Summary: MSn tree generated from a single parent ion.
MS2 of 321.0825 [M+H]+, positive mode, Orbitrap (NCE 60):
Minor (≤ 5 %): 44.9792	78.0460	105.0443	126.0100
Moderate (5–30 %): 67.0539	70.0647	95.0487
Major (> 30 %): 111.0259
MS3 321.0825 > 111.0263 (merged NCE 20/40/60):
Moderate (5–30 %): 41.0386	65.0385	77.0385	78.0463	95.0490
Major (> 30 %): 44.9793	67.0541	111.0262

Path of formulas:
C16H18ClN2OS+ -(C10H11ClN2O)-> C6H7S+
Which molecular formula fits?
C16H17ClN2OS
Canonical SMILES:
c1cccc(Cl)c1NC(=O)N(CCc1cccs1)C1CC1
